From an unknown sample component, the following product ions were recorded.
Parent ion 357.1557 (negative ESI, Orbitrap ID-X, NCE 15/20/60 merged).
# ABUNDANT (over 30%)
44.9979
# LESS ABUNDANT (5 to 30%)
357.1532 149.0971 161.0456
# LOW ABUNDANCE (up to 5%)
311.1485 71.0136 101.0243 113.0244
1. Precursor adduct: [M+HCOO]-
2. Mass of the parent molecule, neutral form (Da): 312.1573
3. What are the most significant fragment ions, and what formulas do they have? 311.1485 C16H23O6-; 161.0456 C6H9O5-; 149.0971 C10H13O-; 44.9979 CHO2-
4. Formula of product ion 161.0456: C6H9O5-
5. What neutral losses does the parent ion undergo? CH2O2 (formic acid from the adduct) to 311.1485
6. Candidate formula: C16H24O6
7. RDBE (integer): 5
8. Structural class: Prenol lipids / Terpene glycosides
9. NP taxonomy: Terpenoids / Monoterpenoids / Menthane monoterpenoids
10. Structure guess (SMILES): Cc1ccc(C(C)C)c(OC2OC(CO)C(O)C(O)C2O)c1
11. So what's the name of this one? Thymol beta-D-glucopyranoside
12. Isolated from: Chiliadenus montanus
